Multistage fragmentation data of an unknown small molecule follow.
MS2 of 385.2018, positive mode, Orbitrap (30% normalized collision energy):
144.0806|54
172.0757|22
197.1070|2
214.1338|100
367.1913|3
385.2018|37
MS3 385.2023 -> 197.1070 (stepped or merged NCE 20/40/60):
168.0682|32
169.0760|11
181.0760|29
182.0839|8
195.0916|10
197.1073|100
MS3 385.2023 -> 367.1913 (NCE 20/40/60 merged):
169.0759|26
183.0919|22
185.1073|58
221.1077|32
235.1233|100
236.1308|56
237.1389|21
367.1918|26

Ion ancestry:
C24H25N4O+ -(C11H12N2O)-> C13H13N2+
C24H25N4O+ -(H2O)-> C24H23N4+
ADDUCT: [M+H]+
FORMULA: C24H24N4O
SMILES: Cn1cc(CC(=O)N2CCC(c3ccc4cccnc4n3)CC2)c2ccccc21
